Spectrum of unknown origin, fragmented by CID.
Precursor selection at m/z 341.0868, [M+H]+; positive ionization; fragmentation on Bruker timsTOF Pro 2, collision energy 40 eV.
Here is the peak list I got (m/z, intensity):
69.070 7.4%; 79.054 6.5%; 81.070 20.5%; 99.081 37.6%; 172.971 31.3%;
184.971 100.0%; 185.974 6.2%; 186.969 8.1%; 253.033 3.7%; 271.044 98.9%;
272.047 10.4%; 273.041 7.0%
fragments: 271.044 C11H16BrN2O+; 184.971 C6H6BrN2+; 99.081 C6H11O+
formula: C15H21BrN2O2
smiles: CCCC(=O)N(CC1CCOCC1)c1ccc(Br)cn1
